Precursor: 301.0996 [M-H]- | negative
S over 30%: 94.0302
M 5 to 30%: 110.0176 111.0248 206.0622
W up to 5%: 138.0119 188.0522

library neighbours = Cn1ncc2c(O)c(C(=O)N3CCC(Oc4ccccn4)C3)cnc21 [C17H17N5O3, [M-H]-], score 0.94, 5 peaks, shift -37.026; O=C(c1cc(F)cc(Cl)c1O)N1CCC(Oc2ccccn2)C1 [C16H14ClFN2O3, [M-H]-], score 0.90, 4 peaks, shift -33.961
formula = C16H15FN2O3
fragments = 206.0622 C11H9FNO2-; 188.0522 C11H7FNO-; 111.0248 C6H4FO-; 110.0176 C6H3FO-; 94.0302 C5H4NO-
rdbe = 10
smiles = O=C(c1ccc(F)cc1O)N1CCC(Oc2cccnc2)C1
instrument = Bruker timsTOF Pro 2
collision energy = 40 eV
ccs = 167.3
